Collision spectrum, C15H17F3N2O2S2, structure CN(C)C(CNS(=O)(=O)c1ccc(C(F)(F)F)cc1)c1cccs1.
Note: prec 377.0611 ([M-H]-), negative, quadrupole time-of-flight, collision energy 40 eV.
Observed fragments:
[145.0271,38] C7H4F3-
[160.0372,3]
[161.0227,25]
[208.9890,100] C7H4F3O2S-
[223.9996,4] C7H5F3NO2S-
